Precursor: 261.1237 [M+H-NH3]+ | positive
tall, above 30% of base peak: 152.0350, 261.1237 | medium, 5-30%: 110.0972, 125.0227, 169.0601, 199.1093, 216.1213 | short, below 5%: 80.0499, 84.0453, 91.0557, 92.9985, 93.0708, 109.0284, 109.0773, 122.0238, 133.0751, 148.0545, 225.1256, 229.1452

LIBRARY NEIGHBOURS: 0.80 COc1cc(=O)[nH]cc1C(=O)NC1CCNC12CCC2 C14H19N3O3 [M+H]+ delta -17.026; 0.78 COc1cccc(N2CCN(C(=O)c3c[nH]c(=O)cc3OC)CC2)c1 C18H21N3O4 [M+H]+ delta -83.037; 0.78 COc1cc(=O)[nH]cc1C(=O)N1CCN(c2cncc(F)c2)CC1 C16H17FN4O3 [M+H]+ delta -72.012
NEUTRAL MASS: 277.1426
CANDIDATE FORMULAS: C14H19N3O3 (+1.2 ppm), C12H21F2N3S (+2.0 ppm), C12H16FN7 (-7.8 ppm); 11 CHNOPSFCl formulas within 10 ppm
FORMULA: C14H19N3O3
FRAGMENTS: 169.0601 C7H9N2O3+, 152.0350 C7H6NO3+, 133.0751 C8H9N2+, 110.0972 C7H12N+, 80.0499 C5H6N+
NAME: N-{3-aminospiro[3.3]heptan-1-yl}-4-methoxy-6-oxo-1,6-dihydropyridine-3-carboxamide
SMILES: COc1cc(=O)[nH]cc1C(=O)NC1CC(N)C12CCC2
INSTRUMENT: Bruker timsTOF Pro 2
COLLISION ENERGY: stepped 20/40/60 eV
CCS: 159.0
